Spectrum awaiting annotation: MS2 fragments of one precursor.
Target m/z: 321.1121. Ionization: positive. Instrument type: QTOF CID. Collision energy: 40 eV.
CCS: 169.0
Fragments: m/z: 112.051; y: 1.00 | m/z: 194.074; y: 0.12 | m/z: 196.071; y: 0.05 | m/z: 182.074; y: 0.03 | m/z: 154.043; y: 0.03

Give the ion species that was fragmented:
[M+H]+
Provide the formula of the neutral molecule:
C15H17ClN4O2
Proposed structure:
Cc1ccc(Cl)c2c1CCCN2C(=O)Cn1ncn(C)c1=O
